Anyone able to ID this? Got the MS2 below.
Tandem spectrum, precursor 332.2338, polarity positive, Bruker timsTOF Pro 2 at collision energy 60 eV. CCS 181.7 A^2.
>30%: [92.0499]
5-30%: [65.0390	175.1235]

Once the [M+H]+ adduct is accounted for, M = 332.2338 - 1.0073 = 331.2265 Da.
formula_candidates=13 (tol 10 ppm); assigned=C19H29N3O2; error=+1.6 ppm; rdbe=7
What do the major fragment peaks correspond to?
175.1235 C11H15N2+, loss of C8H15NO2
92.0499 C6H6N+, loss of C13H24N2O2
65.0390 C5H5+, loss of C14H25N3O2
Observed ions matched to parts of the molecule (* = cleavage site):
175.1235 *C1CCCCN1Cc1cccnc1
92.0499 *Cc1cccnc1
The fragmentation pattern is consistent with CN(CC1CCCCO1)C(=O)C1CCCCN1Cc1cccnc1, formula C19H29N3O2.
Closely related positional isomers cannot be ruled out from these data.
